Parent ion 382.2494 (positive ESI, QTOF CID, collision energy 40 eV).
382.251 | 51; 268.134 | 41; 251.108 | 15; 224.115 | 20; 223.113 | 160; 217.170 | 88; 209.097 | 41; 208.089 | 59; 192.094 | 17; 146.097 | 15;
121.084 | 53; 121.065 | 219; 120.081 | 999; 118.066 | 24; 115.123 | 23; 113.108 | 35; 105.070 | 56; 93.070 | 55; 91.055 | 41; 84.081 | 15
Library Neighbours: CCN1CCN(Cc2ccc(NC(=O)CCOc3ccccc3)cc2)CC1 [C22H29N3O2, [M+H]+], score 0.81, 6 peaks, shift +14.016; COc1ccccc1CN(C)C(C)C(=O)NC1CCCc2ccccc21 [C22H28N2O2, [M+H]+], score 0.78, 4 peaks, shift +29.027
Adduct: [M+H]+
Formula: C23H31N3O2
Diagnostic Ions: 91.055 = benzyl/tropylium
Rdbe: 10
Smiles: CCN1CCN(Cc2ccccc2CNC(=O)Cc2cccc(OC)c2)CC1
